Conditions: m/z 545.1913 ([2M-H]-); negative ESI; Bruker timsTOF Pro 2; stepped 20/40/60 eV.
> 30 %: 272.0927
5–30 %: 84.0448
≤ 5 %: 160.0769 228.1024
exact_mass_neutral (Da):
273.1001
Candidate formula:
C15H15NO4
Annotated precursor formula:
C30H29N2O8-
Structural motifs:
carboxylic acid, amide, benzene ring, furan
Q: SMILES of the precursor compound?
Cc1c(CNC(=O)C2CC2C(=O)O)oc2ccccc12
